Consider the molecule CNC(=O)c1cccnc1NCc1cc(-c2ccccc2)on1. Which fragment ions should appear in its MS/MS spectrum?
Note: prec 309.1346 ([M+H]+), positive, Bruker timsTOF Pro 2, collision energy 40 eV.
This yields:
233.0949 8
146.0690 12
133.0403 100 C7H5N2O+
121.0401 29 C6H5N2O+
106.0290 71 C6H4NO+
105.0337 91
78.0339 21 C5H4N+
77.0387 30 C6H5+
CCS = 176.2
